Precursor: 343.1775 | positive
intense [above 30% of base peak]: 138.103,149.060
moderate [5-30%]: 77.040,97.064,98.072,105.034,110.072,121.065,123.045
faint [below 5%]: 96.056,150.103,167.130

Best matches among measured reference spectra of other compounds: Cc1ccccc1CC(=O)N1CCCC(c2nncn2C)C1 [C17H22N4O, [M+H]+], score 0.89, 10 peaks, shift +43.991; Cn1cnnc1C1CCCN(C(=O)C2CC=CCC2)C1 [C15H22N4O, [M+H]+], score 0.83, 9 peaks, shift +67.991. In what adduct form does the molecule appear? [M+H]+. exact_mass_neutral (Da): 342.1692. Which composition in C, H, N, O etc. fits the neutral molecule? C18H22N4O3. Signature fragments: 77.040 = phenyl. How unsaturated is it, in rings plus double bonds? 10. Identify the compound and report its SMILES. Cn1cnnc1C1CCCN(C(=O)Cc2ccc3c(c2)OCCO3)C1. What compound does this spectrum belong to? 2-(2,3-dihydro-1,4-benzodioxin-6-yl)-1-[3-(4-methyl-4H-1,2,4-triazol-3-yl)piperidin-1-yl]ethan-1-one. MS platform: Bruker timsTOF Pro 2. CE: 60 eV.
